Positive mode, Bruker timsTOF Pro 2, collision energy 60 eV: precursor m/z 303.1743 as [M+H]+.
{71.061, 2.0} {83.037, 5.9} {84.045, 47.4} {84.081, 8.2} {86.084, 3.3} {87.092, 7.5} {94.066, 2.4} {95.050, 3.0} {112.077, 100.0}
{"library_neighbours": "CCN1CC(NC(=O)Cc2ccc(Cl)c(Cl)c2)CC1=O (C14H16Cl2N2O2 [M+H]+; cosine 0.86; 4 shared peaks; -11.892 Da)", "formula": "C14H26N2O3S", "groups": "lactam, sulfonamide", "smiles": "CCN1CC(NS(=O)(=O)CCC2CCCCC2)CC1=O"}
